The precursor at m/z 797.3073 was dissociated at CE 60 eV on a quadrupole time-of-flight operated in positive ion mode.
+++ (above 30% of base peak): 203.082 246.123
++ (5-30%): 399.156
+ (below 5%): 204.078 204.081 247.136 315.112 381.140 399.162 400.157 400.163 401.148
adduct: [2M+H]+
formula: C21H23ClN4O2
smiles: O=C(c1cccc(N2CCCNC2=O)c1)N1CCNC(c2cccc(Cl)c2)C1
